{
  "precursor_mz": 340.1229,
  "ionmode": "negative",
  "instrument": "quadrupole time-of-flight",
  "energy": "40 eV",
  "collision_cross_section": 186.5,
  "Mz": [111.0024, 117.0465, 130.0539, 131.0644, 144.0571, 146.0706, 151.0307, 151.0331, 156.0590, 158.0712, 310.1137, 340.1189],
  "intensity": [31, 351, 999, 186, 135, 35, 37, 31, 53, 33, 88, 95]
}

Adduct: [M-H]-
Precursor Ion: C19H19ClN3O-
Formula: C19H20ClN3O
Rdbe: 11
Smiles: OCC1CN(Cc2ccc3cn[nH]c3c2)CC1c1ccc(Cl)cc1
